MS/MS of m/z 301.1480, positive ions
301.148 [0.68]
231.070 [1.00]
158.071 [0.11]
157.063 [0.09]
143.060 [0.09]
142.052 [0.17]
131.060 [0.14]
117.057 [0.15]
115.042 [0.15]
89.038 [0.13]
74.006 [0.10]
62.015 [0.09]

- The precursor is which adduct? [M+H]+
- Deduce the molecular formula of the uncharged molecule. C16H20N4S
- The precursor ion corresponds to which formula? C16H21N4S+
- Functional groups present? thioether, benzene ring, indole
- Deduced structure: c12ccccc1[nH]cc2-c1nnc(SCCC(C)C)n1C
- Instrument: Orbitrap ID-X, MSn scans merged into one pseudo-MS2
- Collision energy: merged NCE 20/40/45/60
